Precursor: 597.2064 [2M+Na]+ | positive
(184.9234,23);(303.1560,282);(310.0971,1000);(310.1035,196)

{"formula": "C15H17N3OS", "precursor_ion": "C30H34N6NaO2S2+", "rdbe": "9", "instrument": "Bruker timsTOF Pro 2", "collision_energy": "60 eV", "ccs": "245.8"}
